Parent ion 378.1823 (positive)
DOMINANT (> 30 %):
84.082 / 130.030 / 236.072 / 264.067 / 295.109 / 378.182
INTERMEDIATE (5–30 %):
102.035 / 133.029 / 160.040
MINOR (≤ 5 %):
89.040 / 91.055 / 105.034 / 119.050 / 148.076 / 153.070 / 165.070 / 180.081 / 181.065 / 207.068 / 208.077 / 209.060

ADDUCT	[M+H]+
CANDIDATE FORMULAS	C21H28ClNO3 (-2.0 ppm), C22H23N3O3 (+2.9 ppm), C15H28N3O6P (+9.2 ppm), C13H30F2N3O3PS (+9.7 ppm); 71 CHNOPSFCl formulas within 10 ppm
FORMULA	C22H23N3O3
FRAGMENTS	295.109 C17H15N2O3+, 264.067 C16H10NO3+, 236.072 C15H10NO2+, 130.030 C8H4NO+, 84.082 C5H10N+
DIAGNOSTIC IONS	84.082 = tetrahydropyridinium (piperidine type)
SMILES	CN(C(=O)c1cccc(CN2C(=O)c3ccccc3C2=O)c1)C1CCNCC1
NAME	3-[(1,3-dioxo-2,3-dihydro-1H-isoindol-2-yl)methyl]-N-methyl-N-(piperidin-4-yl)benzamide
INSTRUMENT	Bruker timsTOF Pro 2
COLLISION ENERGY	20/40/60 eV combined
CCS	199.3
